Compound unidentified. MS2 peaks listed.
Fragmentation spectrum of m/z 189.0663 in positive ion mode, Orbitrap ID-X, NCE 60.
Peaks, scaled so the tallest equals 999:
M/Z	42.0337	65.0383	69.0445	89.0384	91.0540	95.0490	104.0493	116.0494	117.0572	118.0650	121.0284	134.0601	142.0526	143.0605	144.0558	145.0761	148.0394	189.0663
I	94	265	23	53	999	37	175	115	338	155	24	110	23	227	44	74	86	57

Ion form [M+H]+; neutral M computed as 189.0663 - 1.0073 = 188.0590.
Within 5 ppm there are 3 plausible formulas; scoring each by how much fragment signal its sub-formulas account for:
C10H8N2O2 +2.4 ppm, 98%
C5H11F3N2S -2.6 ppm, 3%
C7H9FN2O3 -3.7 ppm, 50%
Under C10H8N2O2, m/z 143.0605 reads as C9H7N2+; under C7H9FN2O3 it has no valid formula.
With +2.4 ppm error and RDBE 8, C10H8N2O2 fits the fragments better than the alternatives.
Key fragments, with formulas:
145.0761 C9H9N2+, loss of carbon dioxide (CO2)
143.0605 C9H7N2+, loss of formic acid (or H2O + CO) (CH2O2)
95.0490 C6H7O+, loss of C4H2N2O
89.0384 C7H5+, loss of C3H4N2O2
Compound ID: 3-(1H-imidazol-1-yl)benzoic acid; molecular formula C10H8N2O2; SMILES O=C(O)c1cccc(-n2ccnc2)c1
